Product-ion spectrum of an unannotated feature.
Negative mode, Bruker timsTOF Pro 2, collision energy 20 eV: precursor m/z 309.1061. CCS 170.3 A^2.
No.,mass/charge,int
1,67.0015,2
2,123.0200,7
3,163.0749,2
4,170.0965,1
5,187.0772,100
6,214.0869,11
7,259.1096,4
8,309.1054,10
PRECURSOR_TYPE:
[M-H]-
Which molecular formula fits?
C15H16F2N2O3
Elucidated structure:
O(c1noc(C)c1NC(=O)CCc1cccc(C)c1)C(F)F
